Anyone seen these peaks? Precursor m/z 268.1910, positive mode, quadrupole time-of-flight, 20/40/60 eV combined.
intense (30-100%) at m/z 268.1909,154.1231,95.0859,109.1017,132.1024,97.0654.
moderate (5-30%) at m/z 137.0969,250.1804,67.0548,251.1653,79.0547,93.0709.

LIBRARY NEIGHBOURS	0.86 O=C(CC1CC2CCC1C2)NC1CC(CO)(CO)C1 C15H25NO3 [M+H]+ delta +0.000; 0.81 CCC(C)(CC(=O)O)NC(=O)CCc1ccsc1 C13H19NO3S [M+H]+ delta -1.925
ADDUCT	[M+H]+
CANDIDATE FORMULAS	C15H25NO3 (+1.0 ppm), C13H27F2NS (+1.9 ppm), C9H26N5O2P (+4.9 ppm), C8H22FN7O2 (+6.8 ppm), C13H22FN5 (-8.2 ppm); 8 CHNOPSFCl formulas within 10 ppm
FORMULA	C15H25NO3
FRAGMENTS	154.1231 C9H16NO+; 132.1024 C6H14NO2+; 109.1017 C8H13+; 97.0654 C6H9O+; 95.0859 C7H11+
SMILES	O=C(CC1CC2CCC1C2)NC1(CO)CCOCC1
